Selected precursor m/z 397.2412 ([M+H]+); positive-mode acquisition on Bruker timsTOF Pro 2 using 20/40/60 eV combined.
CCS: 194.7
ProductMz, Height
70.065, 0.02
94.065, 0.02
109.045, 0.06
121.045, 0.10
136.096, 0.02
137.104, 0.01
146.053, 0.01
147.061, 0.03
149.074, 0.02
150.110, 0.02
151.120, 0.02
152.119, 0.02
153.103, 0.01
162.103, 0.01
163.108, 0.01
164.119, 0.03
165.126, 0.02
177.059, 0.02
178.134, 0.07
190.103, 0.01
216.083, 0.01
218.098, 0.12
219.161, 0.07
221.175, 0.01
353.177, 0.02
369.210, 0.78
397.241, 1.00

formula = C23H29FN4O
smiles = Cc1cc(N2CCN(C(=O)C3(c4ccc(F)cc4)CCC3)CC2)nc(C(C)C)n1
